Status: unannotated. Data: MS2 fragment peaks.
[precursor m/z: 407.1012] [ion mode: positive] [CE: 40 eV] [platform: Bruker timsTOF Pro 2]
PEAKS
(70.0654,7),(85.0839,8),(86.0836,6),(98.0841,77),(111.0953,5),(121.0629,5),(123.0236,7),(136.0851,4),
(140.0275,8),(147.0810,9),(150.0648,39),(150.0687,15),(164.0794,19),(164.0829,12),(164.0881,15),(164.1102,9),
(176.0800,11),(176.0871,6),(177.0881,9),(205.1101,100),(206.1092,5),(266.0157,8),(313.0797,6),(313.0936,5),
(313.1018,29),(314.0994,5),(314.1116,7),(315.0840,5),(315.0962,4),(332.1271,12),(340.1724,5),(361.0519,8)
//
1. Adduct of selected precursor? [M+Na]+
2. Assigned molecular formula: C18H17ClN6O2
3. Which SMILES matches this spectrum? O=C(c1cnccn1)N1CCN(Cc2nc(-c3ccc(Cl)cc3)no2)CC1
